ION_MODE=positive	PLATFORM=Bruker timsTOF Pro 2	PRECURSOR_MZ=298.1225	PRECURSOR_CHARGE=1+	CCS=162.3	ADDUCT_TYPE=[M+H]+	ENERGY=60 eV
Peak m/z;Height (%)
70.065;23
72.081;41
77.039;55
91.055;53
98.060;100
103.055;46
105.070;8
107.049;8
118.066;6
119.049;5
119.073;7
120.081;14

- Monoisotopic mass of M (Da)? 297.1147
- Which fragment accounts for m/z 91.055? C7H7+
- Are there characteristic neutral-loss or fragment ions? 91.055 = benzyl/tropylium; 77.039 = phenyl; 70.065 = pyrrolinium (proline/pyrrolidine immonium)
- What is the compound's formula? C13H19N3O3S
- Give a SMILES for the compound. NS(=O)(=O)c1ccc(CCNC(=O)N2CCCC2)cc1
- What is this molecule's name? N-[2-(4-sulfamoylphenyl)ethyl]pyrrolidine-1-carboxamide
